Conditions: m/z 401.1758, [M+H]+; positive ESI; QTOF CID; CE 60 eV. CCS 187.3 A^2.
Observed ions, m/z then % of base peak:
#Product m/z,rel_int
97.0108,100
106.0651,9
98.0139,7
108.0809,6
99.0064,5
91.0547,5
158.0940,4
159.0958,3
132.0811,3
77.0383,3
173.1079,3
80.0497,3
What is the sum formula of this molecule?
C19H24N6O2S
Structure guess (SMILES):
CC(=O)N(Cc1ccsc1)C1CC12CCN(C(=O)C1(n3cnnn3)CC1)CC2
